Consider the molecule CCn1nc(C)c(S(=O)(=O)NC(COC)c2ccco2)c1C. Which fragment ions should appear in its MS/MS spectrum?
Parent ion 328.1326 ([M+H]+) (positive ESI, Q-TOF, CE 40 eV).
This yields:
204.0805  100; 187.0540  72; 125.1076  68; 97.0764  49; 96.0686  42; 159.0226  37; 176.0493  37; 109.0764  19; 139.0870  19; 95.0609  17; 95.0495  17; 124.1000  14; 171.0587  9; 141.0122  8; 97.0649  8; 123.0921  7; 70.0658  6; 125.0599  5; 80.0499  4; 108.0448  4
